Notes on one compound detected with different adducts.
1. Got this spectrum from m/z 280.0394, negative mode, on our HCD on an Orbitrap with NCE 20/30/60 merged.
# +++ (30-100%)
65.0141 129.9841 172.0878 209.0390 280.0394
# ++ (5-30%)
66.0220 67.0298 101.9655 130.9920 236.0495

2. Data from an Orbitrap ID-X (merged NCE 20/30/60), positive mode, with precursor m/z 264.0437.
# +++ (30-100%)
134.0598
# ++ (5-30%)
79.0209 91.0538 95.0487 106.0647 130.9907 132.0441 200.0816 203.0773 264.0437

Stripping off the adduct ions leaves 281.0467 from 280.0394 as [M-H]-, 281.0470 from 264.0437 as [M+H-H2O]+.
{"formula": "C11H11N3O4S", "fragments": "from the [M+H-H2O]+ precursor, 134.0598 C8H8NO+; 132.0441 C8H6NO+; 130.9907 C3H3N2O2S+; 106.0647 C7H8N+; 91.0538 C7H7+", "smiles": "CN(c1ccccc1C(=O)O)S(=O)(=O)c1cn[nH]c1"}
